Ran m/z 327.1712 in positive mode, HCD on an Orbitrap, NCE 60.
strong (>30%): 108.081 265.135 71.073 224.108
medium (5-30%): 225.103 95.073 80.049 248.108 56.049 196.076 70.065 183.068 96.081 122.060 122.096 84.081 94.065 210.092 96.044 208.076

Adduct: [M+H]+
Neutral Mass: 326.1630
Precursor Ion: C19H23N2O3+
Fragments: 265.135 C17H17N2O+; 108.081 C7H10N+; 71.073 C4H9N+
Formula: C19H22N2O3
Rdbe: 10
Class: Indoles and derivatives
Groups: lactam; benzene ring
Smiles: c12ccccc1C1(CC3N=C(CC)C4CC1OCC34)C(=O)N2OC
Name: Humantenmine
Main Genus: Gelsemium
